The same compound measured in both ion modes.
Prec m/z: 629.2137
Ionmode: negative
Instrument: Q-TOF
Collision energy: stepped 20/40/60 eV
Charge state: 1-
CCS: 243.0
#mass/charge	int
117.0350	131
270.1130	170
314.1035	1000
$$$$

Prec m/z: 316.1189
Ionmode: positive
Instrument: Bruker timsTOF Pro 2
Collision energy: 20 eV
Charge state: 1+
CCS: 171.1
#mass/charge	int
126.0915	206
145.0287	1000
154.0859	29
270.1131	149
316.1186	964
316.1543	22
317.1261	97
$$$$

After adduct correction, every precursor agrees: 315.1105 from 629.2137 as [2M-H]-; 315.1116 from 316.1189 as [M+H]+.
FORMULA	C17H17NO5
FRAGMENTS	from the [M+H]+ precursor, 270.1131 C16H16NO3+; 145.0287 C9H5O2+; 126.0915 C7H12NO+
SMILES	O=C(c1coc2ccccc12)N1CC2COCCC2(C(=O)O)C1
NAME	(3aS,7aS)-2-(1-benzofuran-3-carbonyl)-octahydropyrano[3,4-c]pyrrole-7a-carboxylic acid
